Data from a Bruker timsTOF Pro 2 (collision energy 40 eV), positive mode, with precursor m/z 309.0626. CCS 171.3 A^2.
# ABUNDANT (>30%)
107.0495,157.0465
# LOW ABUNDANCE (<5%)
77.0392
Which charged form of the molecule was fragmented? [M+H]+
What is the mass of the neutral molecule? 308.0543
Which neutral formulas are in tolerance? C8H14ClN6O3P (-0.1 ppm), C15H8N4O4 (+2.5 ppm), C13H10F2N4OS (+3.2 ppm), C7H18ClN2O7P (+4.2 ppm), C10H14F2N4OS2 (-7.7 ppm); 72 CHNOPSFCl formulas within 10 ppm
Elemental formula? C13H10F2N4OS
Formula, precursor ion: C13H11F2N4OS+
Assign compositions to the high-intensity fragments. 157.0465 C8H7F2O+, 107.0495 C7H7O+
Diagnostic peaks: 107.0495 = hydroxybenzyl
Structural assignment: FC(F)Oc1ccc(CSc2ncnc3[nH]cnc23)cc1
